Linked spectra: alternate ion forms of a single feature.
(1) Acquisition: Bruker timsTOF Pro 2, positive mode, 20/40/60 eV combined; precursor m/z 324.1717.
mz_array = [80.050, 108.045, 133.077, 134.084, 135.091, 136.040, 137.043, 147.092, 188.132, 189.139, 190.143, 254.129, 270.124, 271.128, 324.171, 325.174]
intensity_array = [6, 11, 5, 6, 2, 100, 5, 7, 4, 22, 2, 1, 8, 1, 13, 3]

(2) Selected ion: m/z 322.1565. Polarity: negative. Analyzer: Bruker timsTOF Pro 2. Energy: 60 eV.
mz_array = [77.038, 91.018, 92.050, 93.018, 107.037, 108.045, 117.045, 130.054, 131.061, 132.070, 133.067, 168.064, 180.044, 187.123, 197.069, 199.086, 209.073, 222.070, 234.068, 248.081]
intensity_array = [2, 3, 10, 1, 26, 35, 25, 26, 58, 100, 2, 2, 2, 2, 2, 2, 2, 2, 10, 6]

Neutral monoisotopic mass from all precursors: 323.1644 from 324.1717 as [M+H]+; 323.1638 from 322.1565 as [M-H]-.
- Predicted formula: C19H21N3O2
- Fragment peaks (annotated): from the [M-H]- precursor, 132.070 C8H8N2-, 131.061 C8H7N2-, 130.054 C8H6N2-, 108.045 C6H6NO-, 107.037 C6H5NO-
- Identify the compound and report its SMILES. Cc1ccc(C(=O)N2CCN(CC3CC3)c3ccccc32)c(=O)[nH]1
